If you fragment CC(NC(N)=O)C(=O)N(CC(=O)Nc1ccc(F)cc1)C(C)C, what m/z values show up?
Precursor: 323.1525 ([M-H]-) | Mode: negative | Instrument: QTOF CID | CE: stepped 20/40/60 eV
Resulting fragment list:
MZ | Rel. Int. | Annotation
:--- | :--- | :---
90.035 | 0.03 | C6H4N-
110.041 | 0.77 | C6H5FN-
126.043 | 0.03 | C5H6N2O2-
143.119 | 0.08 | C7H15N2O-
169.099 | 0.33 | C8H13N2O2-
209.110 | 0.86 | C11H14FN2O-
212.103 | 0.05 | C9H14N3O3-
280.147 | 1.00 | C14H19FN3O2-
Collision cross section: 174.8
